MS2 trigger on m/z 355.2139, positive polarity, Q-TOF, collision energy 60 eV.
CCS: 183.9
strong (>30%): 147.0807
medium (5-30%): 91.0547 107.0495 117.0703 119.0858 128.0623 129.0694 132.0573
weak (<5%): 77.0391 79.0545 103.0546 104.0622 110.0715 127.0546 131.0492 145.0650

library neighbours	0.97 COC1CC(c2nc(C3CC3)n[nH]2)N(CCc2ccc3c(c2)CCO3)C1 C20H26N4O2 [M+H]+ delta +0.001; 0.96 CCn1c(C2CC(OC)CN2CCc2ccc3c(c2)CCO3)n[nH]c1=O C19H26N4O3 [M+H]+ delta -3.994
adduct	[M+H]+
candidate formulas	C14H32Cl2N6 (+0.2 ppm), C11H28FN8O2P (+2.6 ppm), C16H34O6S (-2.8 ppm), C20H26N4O2 (+3.0 ppm); 38 CHNOPSFCl formulas within 10 ppm
formula	C20H26N4O2
fragments	147.0807 C10H11O+, 119.0858 C9H11+, 91.0547 C7H7+
rdbe	10
smiles	C1C(OC)CN(CCc2ccc3c(c2)CCO3)C1c1nnc2n1CCC2
